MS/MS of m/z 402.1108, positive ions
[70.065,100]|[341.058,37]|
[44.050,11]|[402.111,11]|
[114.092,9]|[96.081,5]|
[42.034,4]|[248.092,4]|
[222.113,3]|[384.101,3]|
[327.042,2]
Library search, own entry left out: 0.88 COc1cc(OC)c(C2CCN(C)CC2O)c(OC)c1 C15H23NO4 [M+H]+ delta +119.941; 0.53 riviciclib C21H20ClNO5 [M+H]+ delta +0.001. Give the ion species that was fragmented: [M+H]+. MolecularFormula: C21H20ClNO5. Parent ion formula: C21H21ClNO5+. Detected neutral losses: H2O (water) to 384.101. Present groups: phenol; alcohol; tertiary amine; benzene ring; piperidine; aryl chloride. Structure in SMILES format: C1CN(C)CC(O)C1c1c(O)cc(O)c2c(=O)cc(-c3ccccc3Cl)oc12. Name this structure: Flavopiridol. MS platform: Orbitrap ID-X. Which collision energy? NCE 30%.
